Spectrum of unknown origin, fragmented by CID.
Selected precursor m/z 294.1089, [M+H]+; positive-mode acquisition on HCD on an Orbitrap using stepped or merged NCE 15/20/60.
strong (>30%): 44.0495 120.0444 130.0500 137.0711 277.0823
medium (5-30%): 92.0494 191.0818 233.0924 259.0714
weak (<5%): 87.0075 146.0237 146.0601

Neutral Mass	293.1012
Precursor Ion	C13H16N3O5+
Fragments	277.0823 C13H13N2O5+; 137.0711 C7H9N2O+; 130.0500 C5H8NO3+; 120.0444 C7H6NO+; 44.0495 C2H6N+
Neutral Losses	H3N (ammonia) to 277.0823
Formula	C13H15N3O5
Rdbe	8
Class	Benzenoids / Benzene and substituted derivatives
Np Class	Alkaloids > Anthranilic acid alkaloids
Groups	carboxylic acid; amide; benzene ring
Smiles	O=C(N)c1ccccc1NC(=O)C(C)NC(=O)CC(=O)O
Name	3-[[1-(2-carbamoylanilino)-1-oxopropan-2-yl]amino]-3-oxopropanoic acid
Reported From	Penicillium chrysogenum
